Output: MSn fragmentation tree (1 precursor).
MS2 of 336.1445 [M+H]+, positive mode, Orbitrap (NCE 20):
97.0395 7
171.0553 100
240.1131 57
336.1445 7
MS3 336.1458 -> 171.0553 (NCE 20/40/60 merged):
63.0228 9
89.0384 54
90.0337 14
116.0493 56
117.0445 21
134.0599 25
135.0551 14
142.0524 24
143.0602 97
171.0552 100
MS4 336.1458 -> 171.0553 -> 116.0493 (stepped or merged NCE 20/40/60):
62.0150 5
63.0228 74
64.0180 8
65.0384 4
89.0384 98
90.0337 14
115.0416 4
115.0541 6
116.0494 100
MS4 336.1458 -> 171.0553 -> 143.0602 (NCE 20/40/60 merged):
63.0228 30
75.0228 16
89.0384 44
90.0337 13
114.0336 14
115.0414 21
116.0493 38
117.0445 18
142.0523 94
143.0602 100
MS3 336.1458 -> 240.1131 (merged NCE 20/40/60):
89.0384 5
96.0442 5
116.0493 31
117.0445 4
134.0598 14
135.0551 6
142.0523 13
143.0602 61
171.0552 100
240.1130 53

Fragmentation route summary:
C18H18N5O2+ -(C8H11N3O)-> C10H7N2O+ -(C2HNO)-> C8H6N+
C18H18N5O2+ -(C8H11N3O)-> C10H7N2O+ -(CO)-> C9H7N2+
C18H18N5O2+ -(C4H4N2O)-> C14H14N3O+
formula: C18H17N5O2
smiles: c1(-n2cccn2)cccc(C(=O)N2CCC(Oc3ncccn3)C2)c1
